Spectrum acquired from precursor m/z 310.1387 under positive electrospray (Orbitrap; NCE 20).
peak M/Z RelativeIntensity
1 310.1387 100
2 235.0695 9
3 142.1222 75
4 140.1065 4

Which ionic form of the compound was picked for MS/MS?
[M+H]+
Candidate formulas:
C9H19F4N3O4 (+0.8 ppm), C15H20FN3OS (+1.0 ppm), C17H24ClNS (-1.2 ppm), C12H18F3N3O3 (+4.5 ppm), C14H25ClFNOS (-4.9 ppm); 14 CHNOPSFCl formulas within 5 ppm
What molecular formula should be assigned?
C15H20FN3OS
SMILES:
COCCN1CCC(Nc2nc3cccc(F)c3s2)CC1
